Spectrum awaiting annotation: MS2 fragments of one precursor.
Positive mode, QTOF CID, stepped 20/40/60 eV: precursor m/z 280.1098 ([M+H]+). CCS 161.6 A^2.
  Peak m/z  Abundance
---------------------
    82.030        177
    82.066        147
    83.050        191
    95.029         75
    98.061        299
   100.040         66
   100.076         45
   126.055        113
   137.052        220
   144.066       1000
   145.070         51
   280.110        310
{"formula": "C13H14FN3O3", "smiles": "OCC1CC(O)CN1c1nc(-c2ccc(F)cc2)no1"}
